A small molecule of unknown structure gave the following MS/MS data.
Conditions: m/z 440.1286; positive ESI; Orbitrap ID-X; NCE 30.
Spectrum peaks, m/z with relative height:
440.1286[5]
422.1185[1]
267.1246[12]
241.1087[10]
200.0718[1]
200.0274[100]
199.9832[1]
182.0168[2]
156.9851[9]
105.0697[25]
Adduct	[M+H]+
Formula	C22H19ClFN5O2
Smiles	Cc1cccc(Cn2cnc3c(cnn3CCNC(=O)c3c(F)cccc3Cl)c2=O)c1
